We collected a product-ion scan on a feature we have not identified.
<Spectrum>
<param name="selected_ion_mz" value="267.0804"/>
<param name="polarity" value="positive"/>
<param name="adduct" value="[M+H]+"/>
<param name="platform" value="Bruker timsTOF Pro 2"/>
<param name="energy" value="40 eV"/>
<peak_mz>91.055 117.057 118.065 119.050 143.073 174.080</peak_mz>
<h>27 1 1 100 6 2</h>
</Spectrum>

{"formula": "C12H14N2O3S", "groups": "benzene ring", "smiles": "CCS(=O)(=O)Cc1noc(-c2ccc(C)cc2)n1"}
